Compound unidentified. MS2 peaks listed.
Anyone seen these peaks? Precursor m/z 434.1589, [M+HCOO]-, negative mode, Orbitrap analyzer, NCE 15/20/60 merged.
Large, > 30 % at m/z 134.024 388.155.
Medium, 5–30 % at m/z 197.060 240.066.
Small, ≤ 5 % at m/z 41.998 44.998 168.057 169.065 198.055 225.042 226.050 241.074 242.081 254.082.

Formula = C24H23NO4
Smiles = CCC(Oc1cccc(NC(=O)c2cccc(OC)c2)c1)C(=O)c1ccccc1
